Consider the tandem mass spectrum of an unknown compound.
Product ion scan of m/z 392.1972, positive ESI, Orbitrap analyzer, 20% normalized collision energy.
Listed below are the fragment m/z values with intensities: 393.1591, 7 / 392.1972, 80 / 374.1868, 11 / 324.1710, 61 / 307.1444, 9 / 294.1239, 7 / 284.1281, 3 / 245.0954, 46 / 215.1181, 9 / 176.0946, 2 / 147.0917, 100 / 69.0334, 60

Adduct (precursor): [M+H]+
Anyone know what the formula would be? C23H25N3O3
2D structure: CCC1=Nc2ccccc2N=C(NC(=O)C2CC2)C1c1ccc(OC)c(OC)c1
